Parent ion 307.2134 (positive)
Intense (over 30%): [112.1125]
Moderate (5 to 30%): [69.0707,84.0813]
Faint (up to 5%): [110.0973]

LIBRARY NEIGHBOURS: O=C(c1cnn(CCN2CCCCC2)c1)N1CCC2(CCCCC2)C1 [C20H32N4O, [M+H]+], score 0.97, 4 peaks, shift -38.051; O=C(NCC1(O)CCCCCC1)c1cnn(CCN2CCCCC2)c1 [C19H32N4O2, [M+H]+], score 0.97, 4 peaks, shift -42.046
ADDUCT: [M+H]+
CANDIDATE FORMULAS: C16H26N4O2 (+1.8 ppm), C13H27FN4O3 (-1.9 ppm), C16H34OS2 (+3.3 ppm), C14H31N2O3P (-3.6 ppm), C15H31ClN2O2 (-4.2 ppm); 11 CHNOPSFCl formulas within 10 ppm
FORMULA: C16H26N4O2
FRAGMENTS: 112.1125 C7H14N+; 110.0973 C7H12N+; 84.0813 C5H10N+; 69.0707 C5H9+
DIAGNOSTIC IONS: 84.0813 = tetrahydropyridinium (piperidine type)
SMILES: O=C(c1cnn(CCN2CCCCC2)c1)N1CCCC(O)C1
INSTRUMENT: Bruker timsTOF Pro 2
COLLISION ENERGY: 60 eV
CCS: 182.6
